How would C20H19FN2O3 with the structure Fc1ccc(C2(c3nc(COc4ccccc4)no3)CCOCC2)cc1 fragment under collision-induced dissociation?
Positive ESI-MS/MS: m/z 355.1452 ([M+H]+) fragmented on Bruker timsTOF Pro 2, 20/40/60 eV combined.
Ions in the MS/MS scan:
[109.0453, 100%]
[149.0743, 91%]
[355.1458, 78%]
[179.0874, 69%]
[121.0451, 55%]
[132.0449, 48%]
[135.0607, 32%]
[123.0609, 31%]
[161.0757, 24%]
[146.0534, 22%]
[77.0385, 22%]
[104.0507, 11%]
[103.0543, 11%]
[123.0242, 11%]
[101.0389, 10%]
[218.0980, 9%]
[188.0871, 9%]
[151.0557, 8%]
[200.0874, 8%]
CCS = 178.4
